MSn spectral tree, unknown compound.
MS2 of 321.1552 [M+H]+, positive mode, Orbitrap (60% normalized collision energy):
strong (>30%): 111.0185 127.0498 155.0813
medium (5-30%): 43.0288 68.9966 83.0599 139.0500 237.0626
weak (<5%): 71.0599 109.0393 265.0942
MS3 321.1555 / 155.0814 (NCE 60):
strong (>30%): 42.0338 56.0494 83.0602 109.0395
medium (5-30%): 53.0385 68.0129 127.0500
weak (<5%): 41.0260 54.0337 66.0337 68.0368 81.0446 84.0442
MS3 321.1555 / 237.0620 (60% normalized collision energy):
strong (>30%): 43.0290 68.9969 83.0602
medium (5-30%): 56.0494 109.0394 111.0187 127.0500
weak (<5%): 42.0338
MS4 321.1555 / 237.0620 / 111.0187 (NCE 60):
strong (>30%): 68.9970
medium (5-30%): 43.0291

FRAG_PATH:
C15H21N4O4+, minus C8H10N2O2 gives C7H11N2O2+
Formula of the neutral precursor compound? C15H20N4O4
Top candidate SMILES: CCOC(=O)c1cnn(-c2nc(OCC)cc(OCC)n2)c1C
